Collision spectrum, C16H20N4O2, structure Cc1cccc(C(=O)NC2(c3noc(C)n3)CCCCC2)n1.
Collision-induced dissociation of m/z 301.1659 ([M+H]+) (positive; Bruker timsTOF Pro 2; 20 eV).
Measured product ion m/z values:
strong (>30%): 137.0715 217.1347
medium (5-30%): 92.0502 120.0455 123.0923 165.1033 301.1674
weak (<5%): 81.0707 199.1235 259.1564
